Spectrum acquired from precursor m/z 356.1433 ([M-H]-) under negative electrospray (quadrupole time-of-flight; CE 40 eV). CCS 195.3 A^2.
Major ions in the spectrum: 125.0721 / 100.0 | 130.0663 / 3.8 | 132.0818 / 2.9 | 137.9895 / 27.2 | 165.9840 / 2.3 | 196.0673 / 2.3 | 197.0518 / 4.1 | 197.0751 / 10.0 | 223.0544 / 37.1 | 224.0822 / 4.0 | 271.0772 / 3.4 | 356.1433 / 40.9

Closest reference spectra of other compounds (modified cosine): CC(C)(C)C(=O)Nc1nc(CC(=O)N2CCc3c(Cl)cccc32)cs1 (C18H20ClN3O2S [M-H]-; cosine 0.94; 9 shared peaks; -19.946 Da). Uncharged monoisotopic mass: 357.1511. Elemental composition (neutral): C19H23N3O2S. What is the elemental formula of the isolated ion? C19H22N3O2S-. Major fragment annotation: 223.0544 C10H11N2O2S-; 197.0751 C9H13N2OS-; 137.9895 C5H2N2OS-; 130.0663 C9H8N-. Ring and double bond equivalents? 10. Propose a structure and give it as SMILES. Cc1cccc2c1CCN2C(=O)Cc1csc(NC(=O)C(C)(C)C)n1.
